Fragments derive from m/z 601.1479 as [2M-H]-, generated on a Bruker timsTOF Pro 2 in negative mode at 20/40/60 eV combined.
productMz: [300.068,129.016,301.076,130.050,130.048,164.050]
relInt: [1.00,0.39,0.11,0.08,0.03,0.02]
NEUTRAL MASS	301.0762
FORMULA	C13H13F2NO5
FRAGMENTS	300.068 C13H12F2NO5-, 130.050 C5H8NO3-, 129.016 C6H3F2O-
SMILES	O=C(O)C1CN(C(=O)COc2ccc(F)cc2F)CCO1
